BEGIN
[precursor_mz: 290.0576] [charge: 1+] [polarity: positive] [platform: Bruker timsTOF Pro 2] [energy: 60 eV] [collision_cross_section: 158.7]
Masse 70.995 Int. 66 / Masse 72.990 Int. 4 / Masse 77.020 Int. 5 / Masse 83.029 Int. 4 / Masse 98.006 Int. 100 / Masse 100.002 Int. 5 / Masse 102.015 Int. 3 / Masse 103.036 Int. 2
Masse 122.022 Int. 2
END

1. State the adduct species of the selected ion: [M+H]+
2. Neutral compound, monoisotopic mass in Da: 289.0497
3. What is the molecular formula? C11H10F3N3OS
4. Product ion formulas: 98.006 C4H4NS+, 83.029 C5H4F+, 77.020 C3H3F2+
5. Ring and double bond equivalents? 7
6. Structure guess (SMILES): FC(F)(F)C1(c2noc(Cc3cscn3)n2)CCC1
